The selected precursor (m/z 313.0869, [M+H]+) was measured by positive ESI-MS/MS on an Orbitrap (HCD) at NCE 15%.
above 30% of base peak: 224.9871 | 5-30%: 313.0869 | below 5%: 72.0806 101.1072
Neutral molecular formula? C15H18Cl2N2O. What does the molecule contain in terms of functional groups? secondary amine; tertiary amine; benzene ring; furan; aryl chloride. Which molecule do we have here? N'-{[5-(3,5-dichlorophenyl)furan-2-yl]methyl}-N,N-dimethylethane-1,2-diamine. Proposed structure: CN(C)CCNCc1ccc(-c2cc(Cl)cc(Cl)c2)o1.
